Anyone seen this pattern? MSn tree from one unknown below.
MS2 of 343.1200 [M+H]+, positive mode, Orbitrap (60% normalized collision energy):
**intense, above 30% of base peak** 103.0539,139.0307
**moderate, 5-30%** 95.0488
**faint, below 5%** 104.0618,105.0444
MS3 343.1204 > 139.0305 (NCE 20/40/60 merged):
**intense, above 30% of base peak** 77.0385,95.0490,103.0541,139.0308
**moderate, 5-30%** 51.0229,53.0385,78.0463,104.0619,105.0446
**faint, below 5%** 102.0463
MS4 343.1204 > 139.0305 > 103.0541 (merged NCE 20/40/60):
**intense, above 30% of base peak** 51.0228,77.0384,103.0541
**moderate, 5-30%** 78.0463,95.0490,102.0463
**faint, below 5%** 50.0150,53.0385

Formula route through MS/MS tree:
C19H20ClN2O2+ -(C11H12N2O2)-> C8H8Cl+ -(ClH)-> C8H7+
1. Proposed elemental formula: C19H19ClN2O2
2. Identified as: 3-{[2-(4-chlorophenyl)ethyl]amino}-1-(4-methylphenyl)pyrrolidine-2,5-dione
3. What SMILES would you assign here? C(Cc1ccc(Cl)cc1)NC1CC(=O)N(c2ccc(C)cc2)C1=O
